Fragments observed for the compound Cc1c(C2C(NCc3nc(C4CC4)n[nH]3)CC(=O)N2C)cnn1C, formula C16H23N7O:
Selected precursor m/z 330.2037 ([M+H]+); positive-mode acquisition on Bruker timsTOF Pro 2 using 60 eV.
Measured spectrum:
107.0609: 16.3 "C6H7N2+" | 109.0765: 100.0 "C6H9N2+" |
110.0716: 17.2 "C5H8N3+" | 112.0638: 13.1 |
119.0610: 14.0 "C7H7N2+" | 121.0765: 20.0 "C7H9N2+" |
122.0714: 28.3 "C6H8N3+" | 133.0762: 55.7 "C8H9N2+" |
134.0755: 23.4 | 135.0930: 18.2 "C8H11N2+" |
136.0883: 21.2 "C7H10N3+" | 148.0877: 49.2 "C8H10N3+" |
149.0951: 16.3 | 150.1024: 13.1 "C8H12N3+" |
162.1028: 20.4 "C9H12N3+" | 177.0900: 18.2
